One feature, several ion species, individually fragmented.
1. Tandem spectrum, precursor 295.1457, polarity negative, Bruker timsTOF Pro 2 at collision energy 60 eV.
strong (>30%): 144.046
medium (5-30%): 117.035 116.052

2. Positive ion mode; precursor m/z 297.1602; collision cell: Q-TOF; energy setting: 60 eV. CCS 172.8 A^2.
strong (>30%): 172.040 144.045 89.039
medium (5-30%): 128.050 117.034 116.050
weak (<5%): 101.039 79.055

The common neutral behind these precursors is 296.1530 from 295.1457 as [M-H]-; 296.1529 from 297.1602 as [M+H]+.
Formula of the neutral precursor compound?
C18H20N2O2
Fragment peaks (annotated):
from the [M+H]+ precursor, 172.040 C10H6NO2+, 144.045 C9H6NO+, 128.050 C9H6N+, 116.050 C8H6N+
Which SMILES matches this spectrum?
O=C(NCC1(C2CC2)CCC1)c1c[nH]c(=O)c2ccccc12
